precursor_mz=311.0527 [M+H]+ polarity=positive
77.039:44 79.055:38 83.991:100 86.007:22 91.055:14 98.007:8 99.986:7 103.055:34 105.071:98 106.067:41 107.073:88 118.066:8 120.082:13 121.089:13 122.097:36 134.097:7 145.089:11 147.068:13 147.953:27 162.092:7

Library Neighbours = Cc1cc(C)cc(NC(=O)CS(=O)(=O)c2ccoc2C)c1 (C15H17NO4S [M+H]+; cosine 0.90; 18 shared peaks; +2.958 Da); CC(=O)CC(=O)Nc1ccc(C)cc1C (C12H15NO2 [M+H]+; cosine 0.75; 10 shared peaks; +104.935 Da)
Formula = C13H14N2O3S2
Precursor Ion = C13H15N2O3S2+
Smiles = Cc1cc(C)cc(NC(=O)CS(=O)(=O)c2nccs2)c1
Name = N-(3,5-dimethylphenyl)-2-(1,3-thiazole-2-sulfonyl)acetamide
Instrument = Bruker timsTOF Pro 2
Collision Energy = 60 eV
Ccs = 169.4
